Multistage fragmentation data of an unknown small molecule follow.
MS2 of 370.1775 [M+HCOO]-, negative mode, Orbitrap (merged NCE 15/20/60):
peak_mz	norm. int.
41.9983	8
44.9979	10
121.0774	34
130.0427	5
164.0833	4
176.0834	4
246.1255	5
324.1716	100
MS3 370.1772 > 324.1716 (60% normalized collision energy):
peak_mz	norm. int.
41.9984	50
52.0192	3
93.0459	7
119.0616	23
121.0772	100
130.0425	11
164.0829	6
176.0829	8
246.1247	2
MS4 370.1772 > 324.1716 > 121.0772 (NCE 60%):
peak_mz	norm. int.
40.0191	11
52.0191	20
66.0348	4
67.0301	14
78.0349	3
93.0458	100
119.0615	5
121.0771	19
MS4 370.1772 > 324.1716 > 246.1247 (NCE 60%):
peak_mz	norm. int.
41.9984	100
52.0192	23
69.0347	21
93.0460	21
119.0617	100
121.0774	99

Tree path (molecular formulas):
C20H24N3O4- -(CH2O2)-> C19H22N3O2- -(C12H13NO2)-> C7H9N2-
C20H24N3O4- -(CH2O2)-> C19H22N3O2- -(C6H6)-> C13H16N3O2-
Empirical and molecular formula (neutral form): C19H23N3O2
SMILES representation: C1CCc2c(C(=O)NCC3(C(O)c4ccccc4)CC3)n[nH]c2C1
